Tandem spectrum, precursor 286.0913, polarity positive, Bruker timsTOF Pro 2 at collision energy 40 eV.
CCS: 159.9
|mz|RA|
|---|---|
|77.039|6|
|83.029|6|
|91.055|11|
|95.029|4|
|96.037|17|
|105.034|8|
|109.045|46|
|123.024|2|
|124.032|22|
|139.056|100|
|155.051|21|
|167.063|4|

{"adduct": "[M+H]+", "neutral_mass": "285.0835", "candidate_formulas": "C13H14ClF2N3 (-1.4 ppm), C13H16FNO3S (+1.9 ppm), C8H12ClN9O (-4.6 ppm), C9H15F3N3O2P (-4.8 ppm); 28 CHNOPSFCl formulas within 10 ppm", "formula": "C13H16FNO3S", "fragments": "139.056 C8H8FO+; 124.032 C7H5FO+; 109.045 C7H6F+", "diagnostic_ions": "109.045 = fluorobenzyl, 77.039 = phenyl", "smiles": "COc1ccc(S(=O)(=O)NC2CC=CC2)c(C)c1F"}
